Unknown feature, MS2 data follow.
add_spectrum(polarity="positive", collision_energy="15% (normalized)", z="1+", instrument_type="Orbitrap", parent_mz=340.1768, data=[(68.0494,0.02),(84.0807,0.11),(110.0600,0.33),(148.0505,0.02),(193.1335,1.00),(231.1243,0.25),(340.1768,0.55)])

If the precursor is [M+H]+, then M = 340.1768 - 1.0073 = 339.1695 Da.
Accurate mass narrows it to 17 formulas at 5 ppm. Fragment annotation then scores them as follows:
C18H21N5O2 0.0 ppm, 100%
C15H22FN5O3 -3.4 ppm, 100%
C16H26N3O3P -4.9 ppm, 100%
Candidate C18H21N5O2 preferred (0.0 ppm, RDBE 11); candidates such as C15H22FN5O3 achieve the same coverage only with more heteroatom kinds.
Key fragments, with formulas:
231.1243 C12H15N4O+, loss of C6H7NO
193.1335 C11H17N2O+, loss of C7H5N3O
110.0600 C6H8NO+, loss of C12H14N4O
84.0807 C5H10N+, loss of C13H12N4O2; tetrahydropyridinium (piperidine type)
Putative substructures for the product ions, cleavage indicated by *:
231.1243 *N1CCCCC1c1nc(-c2cccnc2)no1
193.1335 *C1CCCCN1Cc1c(C)noc1C
110.0600 *Cc1c(C)noc1C
84.0807 *C1CCCCN1*
The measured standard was 3-(5-{1-[(3,5-DIMETHYL-1,2-OXAZOL-4-YL)METHYL]PIPERIDIN-2-YL}-1,2,4-OXADIAZOL-3-YL)PYRIDINE (C18H21N5O2), SMILES Cc1noc(C)c1CN1CCCCC1c1nc(-c2cccnc2)no1.
